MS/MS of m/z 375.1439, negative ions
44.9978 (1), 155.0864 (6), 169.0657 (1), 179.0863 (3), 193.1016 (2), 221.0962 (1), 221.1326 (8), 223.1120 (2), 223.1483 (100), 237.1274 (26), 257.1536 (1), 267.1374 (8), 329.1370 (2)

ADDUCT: [M+HCOO]-
FORMULA: C19H22O5
SMILES: C=C1CC23CC1CCC2C1=CC2OC(=O)C(C)(C2O)C1C3C(=O)O
NAME: 13-Deoxy-Isogibberellic acid
REPORTED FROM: Spinacia oleracea
INSTRUMENT: Orbitrap ID-X, MSn scans merged into one pseudo-MS2
COLLISION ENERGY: stepped or merged NCE 20/30/40/60
